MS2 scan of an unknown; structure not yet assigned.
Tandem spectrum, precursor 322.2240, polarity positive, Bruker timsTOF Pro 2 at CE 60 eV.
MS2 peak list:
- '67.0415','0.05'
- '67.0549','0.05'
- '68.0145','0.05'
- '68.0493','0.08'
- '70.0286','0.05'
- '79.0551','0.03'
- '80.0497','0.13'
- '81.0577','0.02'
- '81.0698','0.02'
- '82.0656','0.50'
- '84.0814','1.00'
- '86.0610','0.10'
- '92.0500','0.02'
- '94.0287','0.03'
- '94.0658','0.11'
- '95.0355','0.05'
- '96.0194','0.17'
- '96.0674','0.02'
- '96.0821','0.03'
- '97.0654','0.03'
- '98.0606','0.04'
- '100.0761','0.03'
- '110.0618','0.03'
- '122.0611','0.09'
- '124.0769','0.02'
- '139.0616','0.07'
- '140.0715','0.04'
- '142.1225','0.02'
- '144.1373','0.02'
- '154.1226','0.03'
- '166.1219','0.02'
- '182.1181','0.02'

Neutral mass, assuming [M+H]+: 322.2240 - 1.0073 = 321.2167 Da.
10 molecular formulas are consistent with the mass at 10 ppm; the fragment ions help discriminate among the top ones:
C16H27N5O2 +0.8 ppm, 100%
C13H28FN5O3 -2.8 ppm, 83%
C11H28ClN9 +3.4 ppm, 81%
C14H26F3N5 +8.4 ppm, 85%
Checked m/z 86.0610 again - fits C4H8NO+ under C16H27N5O2, nothing fits under C14H26F3N5.
Record: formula C16H27N5O2; mass accuracy +0.8 ppm; RDBE 6; chosen by fragment support.
Reading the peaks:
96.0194 C3H2N3O+, loss of C13H26N2O
94.0658 C6H8N+, loss of C10H20N4O2
84.0814 C5H10N+, loss of C11H18N4O2; tetrahydropyridinium (piperidine type)
82.0656 C5H8N+, loss of C11H20N4O2
80.0497 C5H6N+, loss of C11H22N4O2
Fragmentation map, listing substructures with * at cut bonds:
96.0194 *C(=O)c1cn(*)nn1
84.0814 *C1CCNCC1
82.0656 *C1CCNCC1
The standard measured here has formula C16H27N5O2 and structure CC(C)CC1COCCN1C(=O)c1cn(C2CCNCC2)nn1.
